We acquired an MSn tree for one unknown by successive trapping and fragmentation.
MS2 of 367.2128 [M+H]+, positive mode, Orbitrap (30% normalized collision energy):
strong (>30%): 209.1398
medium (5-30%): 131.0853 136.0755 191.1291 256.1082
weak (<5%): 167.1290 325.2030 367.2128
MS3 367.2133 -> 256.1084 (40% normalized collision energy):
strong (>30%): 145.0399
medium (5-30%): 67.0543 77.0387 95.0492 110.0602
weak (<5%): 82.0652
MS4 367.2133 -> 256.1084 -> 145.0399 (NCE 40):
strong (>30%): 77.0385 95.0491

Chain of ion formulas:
C21H27N4O2+ -(C7H13N)-> C14H14N3O2+ -(C6H9NO)-> C8H5N2O+
FORMULA: C21H26N4O2
NAME: N-{3-[1-(1,2,3,4-tetrahydronaphthalene-1-carbonyl)piperidin-3-yl]-1H-pyrazol-4-yl}acetamide
SMILES: CC(=O)Nc1cn[nH]c1C1CCCN(C(=O)C2CCCc3ccccc32)C1
